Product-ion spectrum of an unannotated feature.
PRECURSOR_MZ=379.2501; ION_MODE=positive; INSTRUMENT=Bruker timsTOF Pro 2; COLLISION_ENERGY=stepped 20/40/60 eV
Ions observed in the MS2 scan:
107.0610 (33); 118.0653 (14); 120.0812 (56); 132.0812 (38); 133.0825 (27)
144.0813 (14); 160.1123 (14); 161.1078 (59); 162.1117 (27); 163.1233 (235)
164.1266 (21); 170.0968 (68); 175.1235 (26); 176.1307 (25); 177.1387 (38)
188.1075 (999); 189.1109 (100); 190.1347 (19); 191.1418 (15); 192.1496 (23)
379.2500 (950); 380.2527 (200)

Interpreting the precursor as [M+H]+ gives M = 379.2501 - 1.0073, i.e. 378.2428 Da.
Neutral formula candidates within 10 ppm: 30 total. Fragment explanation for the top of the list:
C20H31FN4O2 -0.7 ppm, 83%
C23H30N4O +2.3 ppm, 82%
C20H34N4OS -6.6 ppm, 82%
Tied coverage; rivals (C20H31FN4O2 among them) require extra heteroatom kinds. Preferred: C23H30N4O, +2.3 ppm, RDBE 11.
The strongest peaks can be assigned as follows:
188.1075 C12H14NO+, loss of C11H17N3
177.1387 C11H17N2+, loss of C12H14N2O
170.0968 C12H12N+, loss of C11H19N3O
163.1233 C10H15N2+, loss of C13H16N2O
161.1078 C10H13N2+, loss of C13H18N2O
132.0812 C9H10N+, loss of C14H21N3O
120.0812 C8H10N+, loss of C15H21N3O
Which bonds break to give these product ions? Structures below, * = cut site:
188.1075 *C(C)c1ccc(N2CCCC2=O)cc1
177.1387 *Cc1ccnc(N2CCCCC2)c1
163.1233 *c1ccnc(N2CCCCC2)c1
161.1078 *c1ccnc(N2CCCCC2)c1
Spectrum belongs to 1-{4-[1-({[2-(piperidin-1-yl)pyridin-4-yl]methyl}amino)ethyl]phenyl}pyrrolidin-2-one (C23H30N4O); structure given as CC(NCc1ccnc(N2CCCCC2)c1)c1ccc(N2CCCC2=O)cc1.
